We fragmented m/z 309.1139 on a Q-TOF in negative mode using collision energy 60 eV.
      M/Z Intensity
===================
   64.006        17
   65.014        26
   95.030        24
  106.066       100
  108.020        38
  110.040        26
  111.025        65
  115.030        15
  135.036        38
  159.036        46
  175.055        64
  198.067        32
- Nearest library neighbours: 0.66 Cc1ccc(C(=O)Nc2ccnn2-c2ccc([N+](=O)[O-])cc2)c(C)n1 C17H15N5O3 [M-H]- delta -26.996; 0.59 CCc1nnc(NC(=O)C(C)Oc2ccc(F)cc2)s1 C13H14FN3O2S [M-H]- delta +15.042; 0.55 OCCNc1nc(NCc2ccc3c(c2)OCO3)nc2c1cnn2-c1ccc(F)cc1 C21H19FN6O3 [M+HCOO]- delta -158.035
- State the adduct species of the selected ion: [M-H]-
- Formula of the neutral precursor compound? C17H15FN4O
- Output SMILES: Cc1ccc(C(=O)Nc2ccnn2-c2cccc(F)c2)c(C)n1
